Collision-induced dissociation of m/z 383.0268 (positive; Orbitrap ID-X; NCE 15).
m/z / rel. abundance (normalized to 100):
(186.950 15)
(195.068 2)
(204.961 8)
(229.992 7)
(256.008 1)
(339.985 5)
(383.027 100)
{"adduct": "[M+H]+", "neutral_mass": "382.0196", "precursor_ion": "C15H17BrClN4O+", "fragments": "339.985 C13H12BrClN3O+; 229.992 C7H9BrN3O+; 186.950 C5H4BrN2O+", "formula": "C15H16BrClN4O", "rdbe": "9", "groups": "amide, aniline nitrogen, benzene ring, piperazine, pyrazole, aryl chloride, aryl bromide", "name": "1-[(4-bromo-1-methyl-1H-pyrazol-3-yl)carbonyl]-4-(3-chlorophenyl)piperazine", "smiles": "Cn1cc(Br)c(C(=O)N2CCN(c3cccc(Cl)c3)CC2)n1"}
